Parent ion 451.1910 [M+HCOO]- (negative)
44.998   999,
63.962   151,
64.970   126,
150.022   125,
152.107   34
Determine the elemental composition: C21H30N2O4S. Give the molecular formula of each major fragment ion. 152.107 C9H14NO-, 150.022 C4H8NO3S-, 64.970 HO2S-, 63.962 O2S-. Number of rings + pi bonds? 8. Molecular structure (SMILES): C(=O)(CC1CC2CCC1C2)NCc1ccccc1CS(=O)(=O)N1CCOCC1. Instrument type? Orbitrap ID-X. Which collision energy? NCE 60.
